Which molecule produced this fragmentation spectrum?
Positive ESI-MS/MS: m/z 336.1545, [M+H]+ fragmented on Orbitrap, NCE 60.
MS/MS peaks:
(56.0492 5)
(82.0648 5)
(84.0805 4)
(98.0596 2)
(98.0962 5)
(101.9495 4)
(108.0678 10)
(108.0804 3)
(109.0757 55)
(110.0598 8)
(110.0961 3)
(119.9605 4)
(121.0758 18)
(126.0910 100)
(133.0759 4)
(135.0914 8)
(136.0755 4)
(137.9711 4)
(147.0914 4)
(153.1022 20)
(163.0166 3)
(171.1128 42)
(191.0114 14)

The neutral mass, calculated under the [M+H]+ assumption, is 336.1545 - 1.0073 = 335.1472 Da.
The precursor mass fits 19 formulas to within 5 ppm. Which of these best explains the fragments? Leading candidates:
C10H22N7O4P +0.4 ppm, 92%
C14H23F2N3O2S -2.0 ppm, 91%
C16H21N3O5 -2.7 ppm, 91%
C14H20F3N3O3 +4.6 ppm, 91%
Equal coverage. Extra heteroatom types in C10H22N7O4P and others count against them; C16H21N3O5 stands (-2.7 ppm, RDBE 8).
Fragment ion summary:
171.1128 C8H15N2O2+, loss of C8H7NO3
153.1022 C8H13N2O+, loss of C8H9NO4
126.0910 C7H12NO+, loss of C9H10N2O4
121.0758 C7H9N2+, loss of C9H13NO5
109.0757 C6H9N2+, loss of C10H13NO5
Interpreted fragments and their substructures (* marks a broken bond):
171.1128 *C(C)N1CCCC(O)(C(N)=O)C1
153.1022 *C(C)N1CCCC(*)(C(N)=O)C1
126.0910 *C(C)N1CCCC(*)(O)C1
Spectrum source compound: CC(C(=O)Nc1ccc2c(c1)OCO2)N1CCCC(O)(C(N)=O)C1, C16H21N3O5.
